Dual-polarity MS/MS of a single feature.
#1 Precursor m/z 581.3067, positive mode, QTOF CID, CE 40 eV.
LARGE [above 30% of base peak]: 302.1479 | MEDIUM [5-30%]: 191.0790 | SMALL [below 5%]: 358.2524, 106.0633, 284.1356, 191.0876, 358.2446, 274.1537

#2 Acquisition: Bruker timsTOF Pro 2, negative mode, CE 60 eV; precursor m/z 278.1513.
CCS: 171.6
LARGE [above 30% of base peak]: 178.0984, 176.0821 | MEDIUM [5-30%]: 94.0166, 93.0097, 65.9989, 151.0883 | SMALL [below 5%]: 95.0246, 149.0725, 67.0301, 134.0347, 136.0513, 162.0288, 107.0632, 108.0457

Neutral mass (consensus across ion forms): 279.1587 from 581.3067 as [2M+Na]+; 279.1586 from 278.1513 as [M-H]-
formula	C14H21N3O3
fragments	from the [2M+Na]+ precursor, 302.1479 C14H21N3NaO3+
smiles	CC(C)(C)n1cc(C(=O)N2CCCCC2C(=O)O)cn1
name	(2R)-1-(1-tert-butyl-1H-pyrazole-4-carbonyl)piperidine-2-carboxylic acid
